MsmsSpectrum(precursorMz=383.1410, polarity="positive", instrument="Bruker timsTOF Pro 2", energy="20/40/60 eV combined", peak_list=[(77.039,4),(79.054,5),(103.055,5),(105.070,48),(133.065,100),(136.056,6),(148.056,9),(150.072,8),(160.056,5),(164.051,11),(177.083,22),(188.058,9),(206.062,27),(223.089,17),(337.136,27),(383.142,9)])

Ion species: [M+H]+. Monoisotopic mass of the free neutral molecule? 382.1329. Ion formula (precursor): C21H20FN2O4+. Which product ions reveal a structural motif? 77.039 = phenyl. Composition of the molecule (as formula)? C21H19FN2O4. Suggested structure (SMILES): O=C(O)C(Cc1c[nH]c2cc(F)ccc12)NC(=O)C1CCOc2ccccc21.
